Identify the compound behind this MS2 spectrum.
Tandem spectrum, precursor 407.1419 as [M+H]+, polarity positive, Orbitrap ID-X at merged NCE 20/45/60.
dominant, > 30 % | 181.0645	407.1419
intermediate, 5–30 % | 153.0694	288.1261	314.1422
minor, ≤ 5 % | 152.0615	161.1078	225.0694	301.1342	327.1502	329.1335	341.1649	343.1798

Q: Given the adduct [M+H]+, what is the neutral mass? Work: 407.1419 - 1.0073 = 406.1346 Da.
My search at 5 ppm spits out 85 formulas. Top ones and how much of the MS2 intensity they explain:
C13H20F2N8O3S -0.2 ppm, 100%
C23H22N2O3S -1.2 ppm, 100%
C17H23N6O2PS +1.3 ppm, 100%
Coverage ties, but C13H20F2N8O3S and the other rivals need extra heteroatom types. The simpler C23H22N2O3S is right (-1.2 ppm; RDBE 14).
So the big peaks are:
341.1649 C23H21N2O+, loss of H2O2S
327.1502 C22H19N2O+, loss of CH4O2S
314.1422 C21H18N2O+, loss of C2H5O2S
288.1261 C19H16N2O+, loss of C4H7O2S
181.0645 C13H9O+, loss of C10H14N2O2S
Candidate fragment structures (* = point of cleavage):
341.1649 *CCCCN(*)c1ccc(NC(=O)c2ccc(-c3ccccc3)cc2)cc1
327.1502 *CCCN(*)c1ccc(NC(=O)c2ccc(-c3ccccc3)cc2)cc1
314.1422 *CCN(*)c1ccc(NC(=O)c2ccc(-c3ccccc3)cc2)cc1
288.1261 *N(*)c1ccc(NC(=O)c2ccc(-c3ccccc3)cc2)cc1
Match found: C23H22N2O3S / O=C(Nc1ccc(N2CCCCS2(=O)=O)cc1)c1ccc(-c2ccccc2)cc1
